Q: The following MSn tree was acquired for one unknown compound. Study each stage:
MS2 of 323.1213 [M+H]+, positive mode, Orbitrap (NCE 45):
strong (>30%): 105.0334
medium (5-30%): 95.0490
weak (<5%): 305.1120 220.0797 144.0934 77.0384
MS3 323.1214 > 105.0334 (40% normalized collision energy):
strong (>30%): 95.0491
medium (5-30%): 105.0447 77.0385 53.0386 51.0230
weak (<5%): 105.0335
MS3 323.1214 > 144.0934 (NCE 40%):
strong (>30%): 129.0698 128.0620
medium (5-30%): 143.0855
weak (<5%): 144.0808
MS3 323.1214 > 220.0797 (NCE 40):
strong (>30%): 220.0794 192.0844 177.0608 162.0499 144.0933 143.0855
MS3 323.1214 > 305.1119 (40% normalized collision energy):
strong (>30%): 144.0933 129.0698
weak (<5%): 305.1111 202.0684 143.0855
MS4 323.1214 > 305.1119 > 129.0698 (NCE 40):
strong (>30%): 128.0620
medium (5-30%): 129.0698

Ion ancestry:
C19H19N2OS+ -(C12H14N2S)-> C7H5O+
C19H19N2OS+ -(H2O)-> C19H17N2S+
FORMULA	C19H18N2OS
SMILES	Cc1cc(C)c(-c2csc(NC(=O)c3ccccc3)n2)c(C)c1
NAME	INH6
